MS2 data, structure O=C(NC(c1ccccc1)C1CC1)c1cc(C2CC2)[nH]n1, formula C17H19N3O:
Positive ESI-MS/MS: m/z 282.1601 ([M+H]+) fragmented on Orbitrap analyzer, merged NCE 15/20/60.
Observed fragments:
1) pic 282.160 / 14.5
2) pic 164.082 / 6.5
3) pic 152.082 / 10.5
4) pic 148.112 / 3.0
5) pic 135.055 / 2.0
6) pic 131.085 / 100.0
7) pic 129.070 / 8.2
8) pic 116.062 / 9.9
9) pic 115.054 / 2.5
10) pic 103.054 / 2.3
11) pic 95.049 / 7.9
12) pic 91.054 / 76.4
13) pic 53.038 / 2.2
14) pic 53.002 / 2.1
